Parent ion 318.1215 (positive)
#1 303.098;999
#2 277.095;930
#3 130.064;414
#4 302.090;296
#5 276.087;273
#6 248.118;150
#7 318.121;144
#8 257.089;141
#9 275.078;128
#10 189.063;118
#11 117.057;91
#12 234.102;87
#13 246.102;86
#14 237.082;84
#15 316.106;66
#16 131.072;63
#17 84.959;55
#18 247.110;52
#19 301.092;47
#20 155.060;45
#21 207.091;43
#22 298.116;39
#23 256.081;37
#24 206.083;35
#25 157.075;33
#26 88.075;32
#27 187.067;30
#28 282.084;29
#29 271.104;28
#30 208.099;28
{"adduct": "[M+H]+", "neutral_mass": "317.1140", "formula": "C17H14F3N3", "smiles": "Cc1nn2c(C(F)(F)F)c3c(nc2c1-c1ccccc1)CCC3", "instrument": "Orbitrap ID-X", "collision_energy": "NCE 60"}
